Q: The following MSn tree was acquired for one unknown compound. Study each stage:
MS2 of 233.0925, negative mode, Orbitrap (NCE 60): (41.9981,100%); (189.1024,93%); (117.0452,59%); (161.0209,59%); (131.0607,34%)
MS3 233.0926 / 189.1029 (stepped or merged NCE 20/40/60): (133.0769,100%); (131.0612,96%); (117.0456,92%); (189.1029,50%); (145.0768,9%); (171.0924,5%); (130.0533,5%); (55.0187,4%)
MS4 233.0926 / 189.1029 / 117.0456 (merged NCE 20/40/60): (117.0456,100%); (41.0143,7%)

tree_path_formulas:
C12H13N2O3-, minus CO2 gives C11H13N2O-, minus C4H8O gives C7H5N2-
Adduct	[M-H]-
Formula	C12H14N2O3
Smiles	CC1Nc2ccc(C(=O)O)cc2NC(=O)C1C
